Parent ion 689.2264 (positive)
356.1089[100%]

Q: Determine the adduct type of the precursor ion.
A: [2M+Na]+
Q: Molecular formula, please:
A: C15H18F3NO4
Q: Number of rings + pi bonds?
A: 6
Q: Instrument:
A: Bruker timsTOF Pro 2
Q: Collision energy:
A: 20/40/60 eV combined
Q: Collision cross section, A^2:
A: 248.2
